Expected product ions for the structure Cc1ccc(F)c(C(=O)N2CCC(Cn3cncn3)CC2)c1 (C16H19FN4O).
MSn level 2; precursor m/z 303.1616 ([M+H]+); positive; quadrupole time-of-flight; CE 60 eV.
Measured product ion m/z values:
83.0302|34
89.0396|4
109.0456|100 <C7H6F+>
137.0413|62 <C8H6FO+>
Ion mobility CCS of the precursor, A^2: 170.6
